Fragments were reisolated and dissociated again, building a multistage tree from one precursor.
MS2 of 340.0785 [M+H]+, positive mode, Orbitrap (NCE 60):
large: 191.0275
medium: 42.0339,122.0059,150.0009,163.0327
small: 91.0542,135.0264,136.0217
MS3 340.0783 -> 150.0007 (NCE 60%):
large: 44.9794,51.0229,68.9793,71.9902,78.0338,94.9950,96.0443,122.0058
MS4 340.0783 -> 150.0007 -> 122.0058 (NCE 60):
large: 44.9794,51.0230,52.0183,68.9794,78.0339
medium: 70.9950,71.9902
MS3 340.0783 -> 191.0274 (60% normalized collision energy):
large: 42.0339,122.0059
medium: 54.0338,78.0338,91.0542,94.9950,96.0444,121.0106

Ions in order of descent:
C14H18N3O3S2+ -(C5H11NO2S)-> C9H7N2OS+
Which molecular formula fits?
C14H17N3O3S2
Compound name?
4-(3-methanesulfonylpyrrolidine-1-carbonyl)-1-methyl-3-(thiophen-2-yl)-1H-pyrazole
Structure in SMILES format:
Cn1cc(C(=O)N2CCC(S(C)(=O)=O)C2)c(-c2cccs2)n1
